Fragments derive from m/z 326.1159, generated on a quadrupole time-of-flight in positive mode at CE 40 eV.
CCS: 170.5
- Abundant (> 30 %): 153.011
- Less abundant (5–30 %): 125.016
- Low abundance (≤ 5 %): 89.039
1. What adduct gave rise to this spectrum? [M+H]+
2. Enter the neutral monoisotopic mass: 325.1081
3. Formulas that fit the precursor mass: C16H20ClNO4 (+1.7 ppm), C8H18F3N3O7 (-3.3 ppm), C12H16ClN7O2 (+9.9 ppm); 56 CHNOPSFCl formulas within 10 ppm
4. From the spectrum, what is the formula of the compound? C16H20ClNO4
5. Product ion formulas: 153.011 C8H6ClO+, 125.016 C7H6Cl+
6. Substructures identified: carboxylic acid; amide; benzene ring; aryl chloride
7. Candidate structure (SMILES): Cc1ccc(C(=O)N(CCC(=O)O)CC2CCCO2)c(Cl)c1
